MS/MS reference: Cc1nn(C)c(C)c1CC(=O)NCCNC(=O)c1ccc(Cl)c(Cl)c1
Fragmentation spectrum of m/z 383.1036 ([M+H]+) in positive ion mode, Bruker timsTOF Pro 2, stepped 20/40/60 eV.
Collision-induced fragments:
S, 30-100%: 123.0921 [C7H11N2+]	383.1043 [C17H21Cl2N4O2+]. M, 5-30%: 151.0871 [C8H11N2O+]	172.9564 [C7H3Cl2O+]. W, 0-5%: 215.9983 [C9H8Cl2NO+]	144.9612 [C6H3Cl2+]	193.1456 [C10H17N4+].
CCS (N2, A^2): 174.3
